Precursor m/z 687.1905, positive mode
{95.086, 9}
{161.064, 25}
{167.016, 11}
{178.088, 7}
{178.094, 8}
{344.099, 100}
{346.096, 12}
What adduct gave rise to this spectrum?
[2M+H]+
Molecular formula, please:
C15H21NO4S2
Degree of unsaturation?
6
In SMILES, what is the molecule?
CC(NC1CS(=O)(=O)c2ccccc21)C1CCS(=O)(=O)CC1
Compound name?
3-{[1-(1,1-dioxo-1lambda6-thian-4-yl)ethyl]amino}-2,3-dihydro-1lambda6-benzothiophene-1,1-dione
MS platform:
Bruker timsTOF Pro 2
Energy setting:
stepped 20/40/60 eV
Collision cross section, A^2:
238.2
